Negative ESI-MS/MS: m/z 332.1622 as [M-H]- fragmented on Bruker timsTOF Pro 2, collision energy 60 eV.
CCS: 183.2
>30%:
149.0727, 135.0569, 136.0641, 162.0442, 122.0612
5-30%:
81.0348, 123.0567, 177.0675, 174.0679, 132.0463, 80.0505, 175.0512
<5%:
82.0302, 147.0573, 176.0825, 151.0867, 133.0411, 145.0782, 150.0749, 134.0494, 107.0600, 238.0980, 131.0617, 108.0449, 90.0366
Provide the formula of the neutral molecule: C17H23N3O4. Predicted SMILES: COCC(NC(=O)CCc1c(C)nc(C)[nH]c1=O)c1ccc(C)o1.
